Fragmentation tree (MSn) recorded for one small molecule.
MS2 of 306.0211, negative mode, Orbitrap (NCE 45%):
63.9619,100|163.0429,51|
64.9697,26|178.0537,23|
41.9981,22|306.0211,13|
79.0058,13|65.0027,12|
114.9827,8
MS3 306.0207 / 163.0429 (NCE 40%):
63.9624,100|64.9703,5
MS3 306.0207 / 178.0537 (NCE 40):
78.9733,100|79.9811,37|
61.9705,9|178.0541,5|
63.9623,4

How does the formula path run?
C11H13ClNO5S-, minus C5H2ClNO2 gives C6H11O3S-
C11H13ClNO5S-, minus C5HClO2 gives C6H12NO3S-
Adduct	[M-H]-
Formula	C11H14ClNO5S
Smiles	O=C(NS(=O)(=O)CC1CCCCO1)c1ccc(Cl)o1
